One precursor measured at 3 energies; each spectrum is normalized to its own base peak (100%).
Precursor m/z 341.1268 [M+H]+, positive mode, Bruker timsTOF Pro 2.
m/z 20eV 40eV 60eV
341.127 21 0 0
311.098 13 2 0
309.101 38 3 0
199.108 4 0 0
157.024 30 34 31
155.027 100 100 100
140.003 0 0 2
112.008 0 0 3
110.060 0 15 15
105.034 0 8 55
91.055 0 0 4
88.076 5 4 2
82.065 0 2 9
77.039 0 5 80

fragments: 309.101 C15H18ClN2O3+, 155.027 C8H8ClO+, 110.060 C6H8NO+, 105.034 C7H5O+, 77.039 C6H5+
formula: C16H21ClN2O4
smiles: COCCN1CC(C(=O)NCc2ccc(OC)c(Cl)c2)CC1=O
